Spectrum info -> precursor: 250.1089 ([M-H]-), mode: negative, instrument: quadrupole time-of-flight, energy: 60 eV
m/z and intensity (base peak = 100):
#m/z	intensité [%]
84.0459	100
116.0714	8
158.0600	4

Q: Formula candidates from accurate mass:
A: C13H17NO4 (+1.7 ppm), C8H18ClN5O2 (+5.1 ppm), C14H18FNS (+7.1 ppm), C11H14FN5O (-8.2 ppm); 9 CHNOPSFCl formulas within 10 ppm
Q: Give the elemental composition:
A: C13H17NO4
Q: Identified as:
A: 3-[(2-methoxy-2-methylpropanamido)methyl]benzoic acid
Q: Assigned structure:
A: COC(C)(C)C(=O)NCc1cccc(C(=O)O)c1
